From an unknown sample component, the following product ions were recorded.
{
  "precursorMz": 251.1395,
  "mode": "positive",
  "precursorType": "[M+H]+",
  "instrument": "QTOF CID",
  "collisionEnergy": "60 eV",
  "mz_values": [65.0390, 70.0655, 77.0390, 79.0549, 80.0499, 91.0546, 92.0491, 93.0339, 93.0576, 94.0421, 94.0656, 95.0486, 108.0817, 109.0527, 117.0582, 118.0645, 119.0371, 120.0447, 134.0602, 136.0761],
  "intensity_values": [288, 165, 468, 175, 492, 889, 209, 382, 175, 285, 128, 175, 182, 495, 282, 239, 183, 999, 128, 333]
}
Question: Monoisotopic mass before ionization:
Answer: 250.1317
Question: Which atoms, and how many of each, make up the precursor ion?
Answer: C13H19N2O3+
Question: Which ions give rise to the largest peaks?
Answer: 120.0447 C7H6NO+, 109.0527 C6H7NO+, 93.0339 C6H5O+, 80.0499 C5H6N+, 77.0390 C6H5+
Question: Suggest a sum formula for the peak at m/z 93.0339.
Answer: C6H5O+
Question: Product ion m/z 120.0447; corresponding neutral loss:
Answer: C6H13NO2
Question: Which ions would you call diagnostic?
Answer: 77.0390 = phenyl
Question: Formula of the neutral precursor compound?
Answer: C13H18N2O3
Question: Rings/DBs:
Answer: 6
Question: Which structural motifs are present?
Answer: ester; phenol; methoxy; tertiary amine; aniline nitrogen; benzene ring; piperazine
Question: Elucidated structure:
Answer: c1ccc(O)c(N2CCN(CC(=O)OC)CC2)c1
